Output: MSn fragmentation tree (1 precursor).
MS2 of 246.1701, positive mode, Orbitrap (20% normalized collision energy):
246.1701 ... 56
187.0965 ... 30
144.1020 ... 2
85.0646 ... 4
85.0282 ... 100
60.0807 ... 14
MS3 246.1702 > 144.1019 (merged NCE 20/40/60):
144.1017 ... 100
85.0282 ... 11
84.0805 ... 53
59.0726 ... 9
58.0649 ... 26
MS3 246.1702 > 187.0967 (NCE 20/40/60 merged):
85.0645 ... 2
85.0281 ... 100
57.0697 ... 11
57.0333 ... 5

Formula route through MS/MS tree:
C12H24NO4+ -(C5H10O2)-> C7H14NO2+
C12H24NO4+ -(C3H9N)-> C9H15O4+
- Which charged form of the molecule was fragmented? [M]+
- Predicted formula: C12H24NO4+
- Predicted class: Quaternary ammonium salts
- Predicted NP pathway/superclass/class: Fatty acids; Fatty esters; Fatty acyl carnitines
- 2D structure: CC(C)CC(=O)OC(CC(=O)O)C[N+](C)(C)C
- Best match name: isovaleryl-l-carnitine
